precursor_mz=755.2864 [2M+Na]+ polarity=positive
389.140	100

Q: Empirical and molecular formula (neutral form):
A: C20H19FN4O2
Q: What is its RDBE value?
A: 13
Q: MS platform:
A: Bruker timsTOF Pro 2
Q: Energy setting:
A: 40 eV
Q: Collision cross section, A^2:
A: 272.0
